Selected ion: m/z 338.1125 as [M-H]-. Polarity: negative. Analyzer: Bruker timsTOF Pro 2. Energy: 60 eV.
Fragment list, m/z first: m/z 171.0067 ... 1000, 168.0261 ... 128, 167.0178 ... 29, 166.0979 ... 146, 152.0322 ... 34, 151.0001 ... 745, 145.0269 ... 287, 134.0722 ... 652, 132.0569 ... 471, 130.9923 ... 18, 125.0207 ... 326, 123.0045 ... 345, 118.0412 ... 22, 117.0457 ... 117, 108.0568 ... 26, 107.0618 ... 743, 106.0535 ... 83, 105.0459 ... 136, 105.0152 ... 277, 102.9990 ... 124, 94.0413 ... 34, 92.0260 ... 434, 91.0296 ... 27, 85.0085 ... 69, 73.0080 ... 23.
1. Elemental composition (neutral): C16H16F3N3O2
2. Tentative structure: COC1CC(c2ncc[nH]2)N(C(=O)Cc2cc(F)c(F)cc2F)C1
3. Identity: 1-[(2S,4R)-2-(1H-imidazol-2-yl)-4-methoxypyrrolidin-1-yl]-2-(2,4,5-trifluorophenyl)ethan-1-one
